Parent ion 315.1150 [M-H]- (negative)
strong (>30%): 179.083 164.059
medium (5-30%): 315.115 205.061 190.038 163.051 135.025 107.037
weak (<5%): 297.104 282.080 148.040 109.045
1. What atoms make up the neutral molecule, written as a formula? C17H17FN2O3
2. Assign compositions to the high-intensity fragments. 179.083 C9H11N2O2-; 164.059 C8H8N2O2-; 135.025 C8H4FO-
3. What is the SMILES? CNC(=O)c1cc(OC)ccc1NC(=O)Cc1ccc(F)cc1
4. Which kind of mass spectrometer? Bruker timsTOF Pro 2
5. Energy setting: stepped 20/40/60 eV
6. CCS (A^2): 186.5
